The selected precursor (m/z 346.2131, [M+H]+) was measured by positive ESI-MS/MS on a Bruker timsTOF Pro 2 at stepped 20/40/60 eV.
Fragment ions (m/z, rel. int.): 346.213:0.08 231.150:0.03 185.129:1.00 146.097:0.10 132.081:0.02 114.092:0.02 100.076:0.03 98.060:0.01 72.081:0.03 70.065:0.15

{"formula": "C19H27N3O3", "smiles": "CC(C(=O)N1CCCc2ccccc21)N(C)CC(=O)N1CCOCC1"}
